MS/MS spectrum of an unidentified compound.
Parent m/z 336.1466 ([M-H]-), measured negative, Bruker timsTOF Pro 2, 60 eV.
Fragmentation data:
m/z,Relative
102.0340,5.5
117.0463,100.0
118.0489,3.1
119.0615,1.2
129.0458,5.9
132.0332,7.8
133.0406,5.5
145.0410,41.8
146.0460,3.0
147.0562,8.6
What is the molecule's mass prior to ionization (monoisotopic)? 337.1539. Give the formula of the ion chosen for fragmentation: C18H18N5O2-. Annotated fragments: 147.0562 C8H7N2O-, 145.0410 C8H5N2O-, 133.0406 C7H5N2O-, 129.0458 C8H5N2-, 117.0463 C7H5N2-. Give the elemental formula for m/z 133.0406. C7H5N2O-. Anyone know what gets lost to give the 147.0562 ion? C10H11N3O. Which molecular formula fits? C18H19N5O2. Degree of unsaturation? 12. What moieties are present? amide; lactam; tertiary amine; benzene ring; pyrimidine. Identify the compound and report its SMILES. CC(C(=O)N1CC(=O)Nc2ccccc21)N1CCc2cncnc2C1.
